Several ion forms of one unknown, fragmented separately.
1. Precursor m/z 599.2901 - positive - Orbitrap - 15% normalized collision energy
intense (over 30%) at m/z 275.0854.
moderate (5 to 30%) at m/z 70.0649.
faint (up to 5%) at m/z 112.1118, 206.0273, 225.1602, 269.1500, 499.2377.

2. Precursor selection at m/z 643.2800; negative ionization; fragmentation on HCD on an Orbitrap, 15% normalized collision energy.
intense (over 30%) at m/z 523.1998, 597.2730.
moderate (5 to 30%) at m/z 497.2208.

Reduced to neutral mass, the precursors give 598.2828 from 599.2901 as [M+H]+, 598.2818 from 643.2800 as [M+HCOO]-.
{"formula": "C31H42N4O6S", "fragments": "from the [M+HCOO]- precursor, 597.2730 C31H41N4O6S-", "name": "cIAP1 ligand 1", "smiles": "CC(C(=O)NC(C(=O)N1CCCC1c1nc(C(=O)c2cccc(O)c2)cs1)C1CCCCC1)N(C)C(=O)OC(C)(C)C"}
